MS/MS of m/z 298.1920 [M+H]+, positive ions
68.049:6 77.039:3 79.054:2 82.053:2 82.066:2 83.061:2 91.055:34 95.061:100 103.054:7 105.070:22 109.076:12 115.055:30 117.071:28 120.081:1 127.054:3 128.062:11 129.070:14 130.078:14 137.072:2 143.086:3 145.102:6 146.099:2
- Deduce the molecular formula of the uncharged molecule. C18H23N3O
- Which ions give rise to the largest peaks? 117.071 C9H9+; 115.055 C9H7+; 105.070 C8H9+; 95.061 C5H7N2+; 91.055 C7H7+
- Which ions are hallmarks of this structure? 91.055 = benzyl/tropylium
- Substructures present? amide, benzene ring, pyrazole
- Tentative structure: Cn1cc(CCC(=O)N2CCc3ccccc3C2(C)C)cn1
- Instrument: Bruker timsTOF Pro 2
- Energy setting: 60 eV
- Collision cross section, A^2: 181.0
